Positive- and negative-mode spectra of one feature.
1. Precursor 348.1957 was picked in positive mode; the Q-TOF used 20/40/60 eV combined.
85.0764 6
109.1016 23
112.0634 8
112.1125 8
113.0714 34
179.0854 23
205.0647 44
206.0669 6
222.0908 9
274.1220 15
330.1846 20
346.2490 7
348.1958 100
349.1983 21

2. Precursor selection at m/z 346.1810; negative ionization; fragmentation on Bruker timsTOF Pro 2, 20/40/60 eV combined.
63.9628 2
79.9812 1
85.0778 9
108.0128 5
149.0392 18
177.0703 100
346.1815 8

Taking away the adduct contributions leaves 347.1884 from 348.1957 as [M+H]+; 347.1883 from 346.1810 as [M-H]-.
{"formula": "C15H29N3O4S", "fragments": "from the [M+H]+ precursor, 330.1846 C15H28N3O3S+, 274.1220 C11H20N3O3S+, 222.0908 C7H16N3O3S+, 113.0714 C5H9N2O+, 109.1016 C8H13+", "smiles": "CCS(=O)(=O)N1CCN(C(=O)NC2CC(C)(C)OC2(C)C)CC1"}
